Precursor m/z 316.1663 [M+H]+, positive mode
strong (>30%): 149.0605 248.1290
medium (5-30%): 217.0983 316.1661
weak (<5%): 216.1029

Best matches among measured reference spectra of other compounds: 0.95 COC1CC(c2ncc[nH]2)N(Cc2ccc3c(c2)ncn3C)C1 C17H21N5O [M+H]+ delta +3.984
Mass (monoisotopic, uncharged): 315.1583
Possible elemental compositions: C17H21N3O3 (+2.3 ppm), C13H25F3NO2P (+4.8 ppm), C17H24ClF2N (+7.9 ppm); 34 CHNOPSFCl formulas within 10 ppm
Deduce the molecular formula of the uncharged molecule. C17H21N3O3
Annotated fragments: 248.1290 C14H18NO3+; 149.0605 C9H9O2+
Report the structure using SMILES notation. C1(c2ncc[nH]2)CC(OC)CN1Cc1ccc2c(c1)OCCO2
Instrument: Bruker timsTOF Pro 2
CE: 20 eV
Collision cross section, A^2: 172.8
